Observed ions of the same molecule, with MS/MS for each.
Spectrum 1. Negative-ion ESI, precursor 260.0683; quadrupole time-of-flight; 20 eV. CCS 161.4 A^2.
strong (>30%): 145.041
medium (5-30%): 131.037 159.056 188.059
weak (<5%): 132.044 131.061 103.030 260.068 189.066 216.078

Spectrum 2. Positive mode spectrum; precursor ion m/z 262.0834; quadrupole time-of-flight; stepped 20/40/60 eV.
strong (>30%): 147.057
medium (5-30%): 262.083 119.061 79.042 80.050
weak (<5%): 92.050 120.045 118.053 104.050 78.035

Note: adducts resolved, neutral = 261.0756 from 260.0683 as [M-H]-; 261.0761 from 262.0834 as [M+H]+.
Formula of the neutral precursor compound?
C12H11N3O4
MS2 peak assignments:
from the [M+H]+ precursor, 147.057 C8H7N2O+, 119.061 C7H7N2+, 80.050 C5H6N+, 79.042 C5H5N+
Which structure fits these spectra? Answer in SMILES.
CN(CC(=O)O)C(=O)c1cc(-c2ccncc2)on1
Name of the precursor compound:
2-{N-methyl-1-[5-(pyridin-4-yl)-1,2-oxazol-3-yl]formamido}acetic acid
